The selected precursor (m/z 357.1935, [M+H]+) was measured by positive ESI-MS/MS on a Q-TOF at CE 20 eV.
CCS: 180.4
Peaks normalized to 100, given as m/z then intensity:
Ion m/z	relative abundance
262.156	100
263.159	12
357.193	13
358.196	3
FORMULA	C19H24N4O3
SMILES	CCc1nnc(C)cc1C(=O)N1CC(OC)CC1COc1cccnc1
